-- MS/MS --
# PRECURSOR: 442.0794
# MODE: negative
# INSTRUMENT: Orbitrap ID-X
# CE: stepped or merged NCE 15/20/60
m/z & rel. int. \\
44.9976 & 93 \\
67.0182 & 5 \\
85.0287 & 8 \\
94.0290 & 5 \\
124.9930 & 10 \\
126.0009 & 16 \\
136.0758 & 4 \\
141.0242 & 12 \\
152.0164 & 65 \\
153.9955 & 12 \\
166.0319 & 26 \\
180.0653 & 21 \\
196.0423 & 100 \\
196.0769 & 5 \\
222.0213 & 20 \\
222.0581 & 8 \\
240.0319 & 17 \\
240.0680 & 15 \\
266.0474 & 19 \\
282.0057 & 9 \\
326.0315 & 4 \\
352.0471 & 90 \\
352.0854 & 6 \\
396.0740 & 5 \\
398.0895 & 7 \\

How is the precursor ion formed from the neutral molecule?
[M+HCOO]-
Anyone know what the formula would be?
C17H19NO8S
Precursor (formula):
C18H20NO10S-
Annotate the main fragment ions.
196.0423 C9H10NO2S-, 152.0164 C7H6NOS-, 44.9976 CHO2-
Class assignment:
Carboxylic acids and derivatives / Amino acids, peptides, and analogues
Q: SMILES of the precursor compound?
O(Cc1oc(=O)oc1C)C(=O)C1=C(C2CCCO2)SC2C(C(C)O)C(=O)N12
